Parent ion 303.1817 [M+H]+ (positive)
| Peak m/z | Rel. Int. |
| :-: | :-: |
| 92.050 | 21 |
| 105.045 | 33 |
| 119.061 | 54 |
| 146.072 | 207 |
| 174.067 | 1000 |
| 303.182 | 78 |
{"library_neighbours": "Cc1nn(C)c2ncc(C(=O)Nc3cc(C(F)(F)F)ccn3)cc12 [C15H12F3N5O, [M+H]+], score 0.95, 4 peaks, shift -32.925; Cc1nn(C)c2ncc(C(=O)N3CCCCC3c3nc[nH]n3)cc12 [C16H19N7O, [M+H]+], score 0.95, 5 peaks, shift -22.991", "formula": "C16H22N4O2", "precursor_ion": "C16H23N4O2+", "smiles": "CCOC1CCN(C(=O)c2cnc3c(c2)c(C)nn3C)CC1", "name": "1-{1,3-dimethyl-1H-pyrazolo[3,4-b]pyridine-5-carbonyl}-4-ethoxypiperidine", "instrument": "Bruker timsTOF Pro 2", "collision_energy": "stepped 20/40/60 eV", "ccs": "177.3"}
